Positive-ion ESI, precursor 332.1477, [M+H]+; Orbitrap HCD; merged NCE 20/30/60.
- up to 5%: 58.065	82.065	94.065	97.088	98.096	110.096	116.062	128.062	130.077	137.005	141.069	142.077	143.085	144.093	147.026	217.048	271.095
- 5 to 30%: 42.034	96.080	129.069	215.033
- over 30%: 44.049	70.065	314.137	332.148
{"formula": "C19H22FNOS", "smiles": "CN1CCC(C(O)c2ccccc2Sc2ccccc2F)CC1"}
